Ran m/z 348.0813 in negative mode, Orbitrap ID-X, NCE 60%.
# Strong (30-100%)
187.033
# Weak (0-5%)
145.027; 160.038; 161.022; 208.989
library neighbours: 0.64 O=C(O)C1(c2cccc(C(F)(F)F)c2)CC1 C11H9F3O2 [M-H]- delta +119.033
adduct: [M-H]-
formula: C19H15N3O2S
smiles: Cc1cccc2sc(N(Cc3ccccc3)C(=O)c3ccno3)nc12
